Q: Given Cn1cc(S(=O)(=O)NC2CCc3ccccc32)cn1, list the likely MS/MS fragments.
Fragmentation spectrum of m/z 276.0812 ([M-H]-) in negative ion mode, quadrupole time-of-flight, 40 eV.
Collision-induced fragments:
strong (>30%): 77.9652 [NO2S-] 81.0461 [C4H5N2-]
medium (5-30%): 63.9622 [O2S-] 65.0149 [C3HN2-] 79.9806 [H2NO2S-] 130.0650 [C9H8N-] 145.0072 [C4H5N2O2S-] 160.0147 160.0198
weak (<5%): 102.0370 115.0605 130.0683
Ion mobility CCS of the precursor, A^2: 164.8
